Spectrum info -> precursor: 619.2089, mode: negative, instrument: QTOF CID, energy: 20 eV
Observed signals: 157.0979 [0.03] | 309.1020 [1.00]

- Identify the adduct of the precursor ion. [2M-H]-
- Which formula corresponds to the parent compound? C15H19ClN2O3
- Annotate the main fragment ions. 309.1020 C15H18ClN2O3-
- Molecular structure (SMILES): CC1(NCC(=O)O)CCN(C(=O)Cc2cccc(Cl)c2)C1
